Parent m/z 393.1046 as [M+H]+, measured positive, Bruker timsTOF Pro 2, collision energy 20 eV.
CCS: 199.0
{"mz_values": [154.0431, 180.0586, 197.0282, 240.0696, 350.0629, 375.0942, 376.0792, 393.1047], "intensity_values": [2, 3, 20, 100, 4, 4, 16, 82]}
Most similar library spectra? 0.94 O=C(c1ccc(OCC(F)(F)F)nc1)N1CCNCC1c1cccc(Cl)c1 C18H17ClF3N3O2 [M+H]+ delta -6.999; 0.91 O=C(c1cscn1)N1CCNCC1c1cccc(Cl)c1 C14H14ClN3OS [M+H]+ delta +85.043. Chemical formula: C19H21ClN2O3S. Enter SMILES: Cc1ccc(S(C)(=O)=O)cc1C(=O)N1CCNCC1c1cccc(Cl)c1.
